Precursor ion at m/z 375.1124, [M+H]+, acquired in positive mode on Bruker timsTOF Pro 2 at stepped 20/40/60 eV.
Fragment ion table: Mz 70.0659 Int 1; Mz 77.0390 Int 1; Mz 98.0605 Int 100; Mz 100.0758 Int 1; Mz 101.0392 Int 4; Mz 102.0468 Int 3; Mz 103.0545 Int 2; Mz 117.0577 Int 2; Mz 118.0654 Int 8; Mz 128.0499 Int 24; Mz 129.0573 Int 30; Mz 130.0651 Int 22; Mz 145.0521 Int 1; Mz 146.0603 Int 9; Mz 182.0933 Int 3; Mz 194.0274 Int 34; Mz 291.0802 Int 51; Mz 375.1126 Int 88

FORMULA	C17H18N4O4S
RDBE	11
GROUPS	sulfonamide, benzene ring, pyridine, morpholine
SMILES	Cc1noc(C2C(C)OCCN2S(=O)(=O)c2cnc3ccccc3c2)n1
